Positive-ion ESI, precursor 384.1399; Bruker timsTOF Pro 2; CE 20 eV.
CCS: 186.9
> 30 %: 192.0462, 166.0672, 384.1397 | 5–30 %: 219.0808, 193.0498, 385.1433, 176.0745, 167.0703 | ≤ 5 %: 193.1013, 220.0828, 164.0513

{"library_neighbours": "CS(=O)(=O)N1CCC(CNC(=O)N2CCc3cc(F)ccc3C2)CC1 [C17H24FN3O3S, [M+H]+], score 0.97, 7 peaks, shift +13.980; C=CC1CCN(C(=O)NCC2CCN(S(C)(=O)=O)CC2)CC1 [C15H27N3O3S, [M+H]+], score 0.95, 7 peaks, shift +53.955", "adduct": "[M+H]+", "formula": "C17H22FN3O4S", "groups": "amide; methoxy; sulfonamide; benzene ring; indole; piperidine; aryl fluoride", "name": "7-fluoro-N-[(1-methanesulfonylpiperidin-4-yl)methyl]-4-methoxy-1H-indole-2-carboxamide", "smiles": "COc1ccc(F)c2[nH]c(C(=O)NCC3CCN(S(C)(=O)=O)CC3)cc12"}
